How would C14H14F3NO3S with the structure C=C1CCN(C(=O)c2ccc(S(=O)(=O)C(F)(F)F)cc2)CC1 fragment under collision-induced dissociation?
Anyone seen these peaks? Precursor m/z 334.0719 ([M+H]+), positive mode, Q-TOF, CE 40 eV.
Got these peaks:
236.9835:100[C8H4F3O3S+] 104.0259:87[C7H4O+] 201.1154:59[C13H15NO+] 173.1201:8[C12H15N+] 105.0574:8[C7H7N+] 133.0522:7[C8H7NO+] 81.0702:7[C6H9+] 238.9803:6 172.0889:6 76.0311:3[C6H4+] 167.9881:3 79.0543:3[C6H7+]
Collision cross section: 173.6
